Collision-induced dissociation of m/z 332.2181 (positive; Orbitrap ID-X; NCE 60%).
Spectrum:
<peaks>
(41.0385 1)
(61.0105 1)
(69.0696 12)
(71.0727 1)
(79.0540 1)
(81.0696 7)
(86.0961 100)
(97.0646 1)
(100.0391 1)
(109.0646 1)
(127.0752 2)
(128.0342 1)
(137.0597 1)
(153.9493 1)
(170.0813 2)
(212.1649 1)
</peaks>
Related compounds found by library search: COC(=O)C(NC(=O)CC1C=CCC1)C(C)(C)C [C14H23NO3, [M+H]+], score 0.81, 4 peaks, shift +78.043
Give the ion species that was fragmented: [M+H]+
Formulas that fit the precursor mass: C15H29N3O5 (+0.3 ppm), C16H30FN3OS (+4.4 ppm), C18H28F3NO (-4.5 ppm); 8 CHNOPSFCl formulas within 5 ppm
Formula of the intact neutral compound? C15H29N3O5
Annotate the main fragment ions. 86.0961 C5H12N+; 81.0696 C6H9+; 69.0696 C5H9+
Anyone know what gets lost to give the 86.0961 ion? C10H18N2O5
Name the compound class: Organooxygen compounds / Alcohols and polyols
Structural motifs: amide, alcohol
Candidate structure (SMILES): CNC(=O)C(NC(=O)C(CC(C)C)C(O)C(=O)NO)C(C)(C)C
Substance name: Marimastat
